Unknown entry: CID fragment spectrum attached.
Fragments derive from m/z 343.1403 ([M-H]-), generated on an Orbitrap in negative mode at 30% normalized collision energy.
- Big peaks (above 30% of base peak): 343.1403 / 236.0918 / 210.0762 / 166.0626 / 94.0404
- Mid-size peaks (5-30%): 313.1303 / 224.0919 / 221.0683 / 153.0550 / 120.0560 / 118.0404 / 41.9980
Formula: C17H20N4O4
Smiles: COc1cc(C(=O)NC2CN(c3cnccn3)C2)cc(OC)c1OC
Name: 3,4,5-trimethoxy-N-[1-(pyrazin-2-yl)azetidin-3-yl]benzamide
